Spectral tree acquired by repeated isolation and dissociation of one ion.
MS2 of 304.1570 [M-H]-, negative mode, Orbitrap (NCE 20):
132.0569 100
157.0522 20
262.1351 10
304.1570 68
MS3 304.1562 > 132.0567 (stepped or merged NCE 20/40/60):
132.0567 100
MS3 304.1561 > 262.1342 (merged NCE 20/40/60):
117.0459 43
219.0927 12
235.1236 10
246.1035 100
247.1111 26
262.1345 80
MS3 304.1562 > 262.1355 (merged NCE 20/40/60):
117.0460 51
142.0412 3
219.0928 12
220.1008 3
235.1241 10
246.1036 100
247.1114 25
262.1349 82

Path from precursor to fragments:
C18H18N5- -(C11H12N2)-> C7H6N3-
C18H18N5- -(CH2N2)-> C17H16N3-
C18H18N5- -(CH2N2)-> C17H16N3-
Formula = C18H19N5
Smiles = c12ccccc1n1c(n2)NC(N)=NC1c1ccc(C(C)C)cc1
